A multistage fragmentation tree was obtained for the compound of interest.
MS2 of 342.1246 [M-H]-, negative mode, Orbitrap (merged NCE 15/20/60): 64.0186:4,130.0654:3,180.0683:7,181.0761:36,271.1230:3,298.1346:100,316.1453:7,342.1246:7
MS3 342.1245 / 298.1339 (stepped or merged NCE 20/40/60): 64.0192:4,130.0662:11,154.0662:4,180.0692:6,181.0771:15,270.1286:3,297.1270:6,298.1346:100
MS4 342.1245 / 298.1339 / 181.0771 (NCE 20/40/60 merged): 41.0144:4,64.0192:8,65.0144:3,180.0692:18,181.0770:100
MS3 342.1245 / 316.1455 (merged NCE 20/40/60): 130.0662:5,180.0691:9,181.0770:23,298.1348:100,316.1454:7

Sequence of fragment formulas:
C21H16N3O2-, minus CO2 gives C20H16N3-
Formula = C21H17N3O2
Smiles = Cc1ccc(-c2cc(C(=O)O)c3c(-c4ccc(C)cc4)[nH]nc3n2)cc1
